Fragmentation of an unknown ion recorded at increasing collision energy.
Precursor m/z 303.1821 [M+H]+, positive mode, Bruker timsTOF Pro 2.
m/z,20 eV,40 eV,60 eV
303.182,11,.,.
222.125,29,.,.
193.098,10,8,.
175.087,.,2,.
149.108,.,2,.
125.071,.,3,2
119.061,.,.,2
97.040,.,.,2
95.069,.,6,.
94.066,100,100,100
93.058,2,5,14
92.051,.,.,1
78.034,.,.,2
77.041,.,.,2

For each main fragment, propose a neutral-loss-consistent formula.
222.125 C11H16N3O2+, 94.066 C6H8N+, 93.058 C6H7N+
Molecular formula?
C16H22N4O2
Give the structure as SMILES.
CCn1ccnc1C1OCCC1C(=O)NCc1cccn1C
What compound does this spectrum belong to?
(2R,3R)-2-(1-ethyl-1H-imidazol-2-yl)-N-[(1-methyl-1H-pyrrol-2-yl)methyl]oxolane-3-carboxamide
